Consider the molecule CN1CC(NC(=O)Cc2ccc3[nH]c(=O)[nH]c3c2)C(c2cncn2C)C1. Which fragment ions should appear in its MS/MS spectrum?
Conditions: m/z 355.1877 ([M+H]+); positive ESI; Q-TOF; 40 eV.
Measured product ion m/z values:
147.056/100 C8H7N2O+
298.131/98 C15H16N5O2+
181.145/83 C9H17N4+
192.046/81
162.103/67 C9H12N3+
164.119/67 C9H14N3+
123.092/65 C7H11N2+
109.076/62 C6H9N2+
124.088/47 C6H10N3+
121.077/45 C7H9N2+
312.146/41 C16H18N5O2+
133.076/29 C8H9N2+
138.103/28 C7H12N3+
355.189/27 C18H23N6O2+
148.077/22
83.061/18 C4H7N2+
